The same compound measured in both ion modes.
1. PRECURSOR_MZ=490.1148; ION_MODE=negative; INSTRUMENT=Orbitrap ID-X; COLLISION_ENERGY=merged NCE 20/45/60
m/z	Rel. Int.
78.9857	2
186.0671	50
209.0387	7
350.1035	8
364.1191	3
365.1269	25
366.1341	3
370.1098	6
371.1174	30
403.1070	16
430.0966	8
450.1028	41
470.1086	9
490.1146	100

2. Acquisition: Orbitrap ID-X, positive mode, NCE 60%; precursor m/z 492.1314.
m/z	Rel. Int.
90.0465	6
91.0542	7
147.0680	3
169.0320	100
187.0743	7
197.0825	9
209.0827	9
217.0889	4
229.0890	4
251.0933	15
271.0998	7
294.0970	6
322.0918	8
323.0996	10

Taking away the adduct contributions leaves 491.1221 from 490.1148 as [M-H]-, 491.1241 from 492.1314 as [M+H]+.
formula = C22H20F3N5O3S
fragments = from the [M-H]- precursor, 470.1086 C22H18F2N5O3S-, 450.1028 C22H17FN5O3S-
class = Quinolones and derivatives
smiles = c1(S(C)(=O)=O)cccc(CNc2nc(Nc3ccc4c(c3)CCC(=O)N4)ncc2C(F)(F)F)c1
